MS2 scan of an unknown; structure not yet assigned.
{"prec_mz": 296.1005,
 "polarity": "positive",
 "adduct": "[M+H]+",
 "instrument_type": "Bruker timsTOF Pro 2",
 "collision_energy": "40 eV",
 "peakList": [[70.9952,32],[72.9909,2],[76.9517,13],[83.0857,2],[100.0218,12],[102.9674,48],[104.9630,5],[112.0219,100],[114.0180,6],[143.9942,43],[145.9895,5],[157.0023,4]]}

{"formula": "C12H17N5S2", "smiles": "Cc1nc(CSc2nnnn2C2CCCCC2)cs1"}
